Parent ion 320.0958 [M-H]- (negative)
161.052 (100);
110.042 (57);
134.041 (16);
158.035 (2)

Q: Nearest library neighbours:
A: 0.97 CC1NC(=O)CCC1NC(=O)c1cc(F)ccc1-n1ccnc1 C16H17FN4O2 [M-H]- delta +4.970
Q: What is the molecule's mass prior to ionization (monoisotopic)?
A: 321.1026
Q: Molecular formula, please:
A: C17H12FN5O
Q: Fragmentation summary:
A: 161.052 C9H6FN2-
Q: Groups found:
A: amide; benzene ring; pyridine; imidazole; pyrazole; aryl fluoride
Q: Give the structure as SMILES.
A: O=C(Nc1ccc2nccn2c1)c1ccn(-c2ccc(F)cc2)n1
Q: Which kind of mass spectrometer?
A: Bruker timsTOF Pro 2
Q: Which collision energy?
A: 40 eV
Q: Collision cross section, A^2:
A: 180.5
